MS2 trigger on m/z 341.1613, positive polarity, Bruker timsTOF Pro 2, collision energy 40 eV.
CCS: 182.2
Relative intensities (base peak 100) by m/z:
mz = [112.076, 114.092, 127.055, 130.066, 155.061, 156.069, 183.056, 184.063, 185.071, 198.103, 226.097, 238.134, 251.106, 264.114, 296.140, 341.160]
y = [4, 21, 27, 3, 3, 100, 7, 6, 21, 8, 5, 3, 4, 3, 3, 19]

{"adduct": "[M+H]+", "formula": "C18H20N4O3", "name": "2-(methoxymethyl)-1-(6-phenylpyridazine-4-carbonyl)pyrrolidine-2-carboxamide", "smiles": "COCC1(C(N)=O)CCCN1C(=O)c1cnnc(-c2ccccc2)c1"}
